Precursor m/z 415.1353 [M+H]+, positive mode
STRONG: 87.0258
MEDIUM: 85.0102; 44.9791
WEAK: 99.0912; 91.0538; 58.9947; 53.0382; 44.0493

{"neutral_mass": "414.1283", "formula": "C18H26N2O5S2", "groups": "ester; methoxy; tertiary amine; sulfonamide; thioether; benzene ring", "smiles": "COC(=O)c1ccc(OC)c(S(=O)(=O)N2CCCN(C3CCSC3)CC2)c1", "instrument": "Orbitrap ID-X", "collision_energy": "NCE 60"}
